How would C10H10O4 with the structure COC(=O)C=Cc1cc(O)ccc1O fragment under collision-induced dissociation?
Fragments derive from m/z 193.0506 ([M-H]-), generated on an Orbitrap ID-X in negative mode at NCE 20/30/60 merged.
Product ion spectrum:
65.003,0.09|77.039,0.02|89.039,0.03|95.050,0.05|117.034,0.08|123.044,0.02|133.029,0.37|161.024,1.00|193.050,0.19
